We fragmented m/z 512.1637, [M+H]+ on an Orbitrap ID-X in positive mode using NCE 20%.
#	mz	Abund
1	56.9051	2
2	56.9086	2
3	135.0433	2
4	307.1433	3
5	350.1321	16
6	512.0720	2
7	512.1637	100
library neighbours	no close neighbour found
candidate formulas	C27H27F2N3OS2 (+0.1 ppm), C29H25N3O4S (-0.3 ppm), C18H30N3O12P (-0.6 ppm), C18H33ClF3N3O4S2 (+2.2 ppm), C27H24F3N3O2S (+4.5 ppm); 202 CHNOPSFCl formulas within 5 ppm
formula	C29H25N3O4S
fragments	350.1321 C20H20N3OS+
smiles	Cc1ccccc1C(=O)N1CCc2cc(-c3nc(NC(=O)Cc4ccc5c(c4)OCO5)sc3C)ccc21
